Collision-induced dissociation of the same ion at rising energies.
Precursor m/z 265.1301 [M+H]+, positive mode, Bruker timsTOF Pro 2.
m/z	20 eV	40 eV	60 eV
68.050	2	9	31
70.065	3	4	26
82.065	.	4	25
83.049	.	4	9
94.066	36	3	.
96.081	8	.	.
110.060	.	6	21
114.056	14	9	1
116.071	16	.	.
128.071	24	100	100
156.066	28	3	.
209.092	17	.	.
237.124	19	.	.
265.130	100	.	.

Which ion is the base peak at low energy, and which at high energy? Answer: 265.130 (C12H17N4O3+) and 128.071 (C6H10NO2+), respectively.
FRAGMENTS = 156.066 C7H10NO3+, 128.071 C6H10NO2+, 116.071 C5H10NO2+, 114.056 C5H8NO2+, 110.060 C6H8NO+, 94.066 C6H8N+, 82.065 C5H8N+, 70.065 C4H8N+
FORMULA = C12H16N4O3
SMILES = O=C(O)C1CCN(C(=O)Cn2cc(C3CC3)nn2)C1
NAME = 1-[2-(4-cyclopropyl-1H-1,2,3-triazol-1-yl)acetyl]pyrrolidine-3-carboxylic acid
